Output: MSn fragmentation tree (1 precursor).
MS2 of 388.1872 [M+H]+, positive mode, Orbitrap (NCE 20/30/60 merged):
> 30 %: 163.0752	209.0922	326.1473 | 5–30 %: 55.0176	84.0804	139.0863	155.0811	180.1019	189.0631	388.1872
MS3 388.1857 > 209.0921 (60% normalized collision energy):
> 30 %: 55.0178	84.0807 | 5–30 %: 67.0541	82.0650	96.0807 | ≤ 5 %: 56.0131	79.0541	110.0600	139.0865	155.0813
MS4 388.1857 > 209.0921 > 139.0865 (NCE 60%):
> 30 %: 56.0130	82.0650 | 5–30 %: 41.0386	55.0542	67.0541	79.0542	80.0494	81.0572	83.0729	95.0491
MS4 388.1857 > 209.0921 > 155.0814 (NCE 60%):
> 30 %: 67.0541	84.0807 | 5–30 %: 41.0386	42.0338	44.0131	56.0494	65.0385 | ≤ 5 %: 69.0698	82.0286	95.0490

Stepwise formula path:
C20H26N3O5+ -(C10H13NO2)-> C10H13N2O3+ -(C3H2O2)-> C7H11N2O+
C20H26N3O5+ -(C10H13NO2)-> C10H13N2O3+ -(C3H2O)-> C7H11N2O2+
Q: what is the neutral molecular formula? C20H25N3O5
What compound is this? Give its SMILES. O=C(CCN1C(=O)NC2(CCCC2)C1=O)NCCc1ccc2c(c1)OCCO2
